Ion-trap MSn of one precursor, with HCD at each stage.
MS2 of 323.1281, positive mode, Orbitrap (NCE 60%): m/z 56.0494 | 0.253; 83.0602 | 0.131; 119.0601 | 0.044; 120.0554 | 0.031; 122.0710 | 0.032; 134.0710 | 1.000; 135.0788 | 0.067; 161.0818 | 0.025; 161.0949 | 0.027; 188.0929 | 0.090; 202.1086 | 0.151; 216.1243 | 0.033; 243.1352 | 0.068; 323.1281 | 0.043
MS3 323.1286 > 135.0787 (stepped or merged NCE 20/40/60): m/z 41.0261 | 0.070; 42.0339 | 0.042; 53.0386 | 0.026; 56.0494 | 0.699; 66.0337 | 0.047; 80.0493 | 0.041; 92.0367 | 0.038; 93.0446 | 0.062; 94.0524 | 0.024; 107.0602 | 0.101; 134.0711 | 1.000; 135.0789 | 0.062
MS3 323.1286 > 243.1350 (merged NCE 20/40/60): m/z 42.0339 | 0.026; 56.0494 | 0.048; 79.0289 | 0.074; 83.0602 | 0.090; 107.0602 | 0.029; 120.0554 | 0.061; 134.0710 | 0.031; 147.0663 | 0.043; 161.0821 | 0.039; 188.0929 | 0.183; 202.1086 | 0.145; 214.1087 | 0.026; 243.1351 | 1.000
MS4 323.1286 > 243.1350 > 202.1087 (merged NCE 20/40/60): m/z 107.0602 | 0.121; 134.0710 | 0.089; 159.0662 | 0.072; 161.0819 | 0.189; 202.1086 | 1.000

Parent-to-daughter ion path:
C13H19N6O2S+ -(C6H10N3O2S)-> C7H9N3+
C13H19N6O2S+ -(CH4O2S)-> C12H15N6+ -(C2H3N)-> C10H12N5+
Adduct:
[M+H]+
So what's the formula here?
C13H18N6O2S
Output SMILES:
Cc1nccn1-c1ccc(N2CCN(S(C)(=O)=O)CC2)nn1
